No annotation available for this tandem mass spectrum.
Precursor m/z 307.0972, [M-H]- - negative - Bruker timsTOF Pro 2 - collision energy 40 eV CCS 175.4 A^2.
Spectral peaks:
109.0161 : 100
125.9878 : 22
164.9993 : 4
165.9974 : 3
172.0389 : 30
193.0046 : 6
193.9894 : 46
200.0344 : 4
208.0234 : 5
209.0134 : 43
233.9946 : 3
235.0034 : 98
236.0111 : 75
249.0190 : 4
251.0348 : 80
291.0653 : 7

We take [M-H]-, so the intact neutral weighs 307.0972 + 1.0073 = 308.1045 Da.
formula_candidates=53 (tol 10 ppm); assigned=C14H17ClN4O2; error=+1.5 ppm; rdbe=8
Formulas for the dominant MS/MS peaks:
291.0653 C13H12ClN4O2-, loss of CH4
251.0348 C10H8ClN4O2-, loss of butene (C4H8)
236.0111 C9H5ClN4O2-, loss of C5H11
235.0034 C9H4ClN4O2-, loss of C5H12
109.0161 C3HN4O-, loss of C11H15ClO
Annotation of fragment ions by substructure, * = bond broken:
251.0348 *n1ncnc1NC(=O)c1ccc(Cl)c(OC)c1
236.0111 *Oc1cc(C(=O)Nc2ncnn2*)ccc1Cl
235.0034 *Oc1cc(C(=O)Nc2ncnn2*)ccc1Cl
109.0161 *C(=O)Nc1ncnn1*
We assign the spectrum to N-(1-tert-butyl-1H-1,2,4-triazol-5-yl)-4-chloro-3-methoxybenzamide, formula C14H17ClN4O2, SMILES COc1cc(C(=O)Nc2ncnn2C(C)(C)C)ccc1Cl.
